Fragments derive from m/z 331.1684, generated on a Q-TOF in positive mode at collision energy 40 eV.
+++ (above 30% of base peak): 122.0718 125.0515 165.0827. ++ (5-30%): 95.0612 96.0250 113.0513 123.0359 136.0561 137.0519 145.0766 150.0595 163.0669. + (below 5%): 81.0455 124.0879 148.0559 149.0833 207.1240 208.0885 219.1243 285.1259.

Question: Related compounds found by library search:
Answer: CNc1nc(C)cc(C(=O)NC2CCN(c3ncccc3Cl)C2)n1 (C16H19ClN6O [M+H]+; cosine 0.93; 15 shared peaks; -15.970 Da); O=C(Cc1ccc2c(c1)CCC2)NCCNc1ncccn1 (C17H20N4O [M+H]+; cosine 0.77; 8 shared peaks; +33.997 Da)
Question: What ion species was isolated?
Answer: [M+H]+
Question: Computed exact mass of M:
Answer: 330.1604
Question: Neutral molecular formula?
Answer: C16H19FN6O
Question: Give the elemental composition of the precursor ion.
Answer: C16H20FN6O+
Question: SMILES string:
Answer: CNc1nc(C)cc(C(=O)NC2CCN(c3ncccc3F)C2)n1
